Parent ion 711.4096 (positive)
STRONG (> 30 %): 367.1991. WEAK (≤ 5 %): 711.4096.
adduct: [2M+Na]+
formula: C20H28N2O3
precursor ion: C40H56N4NaO6+
rdbe: 8
instrument: Bruker timsTOF Pro 2
collision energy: 20/40/60 eV combined
ccs: 262.8
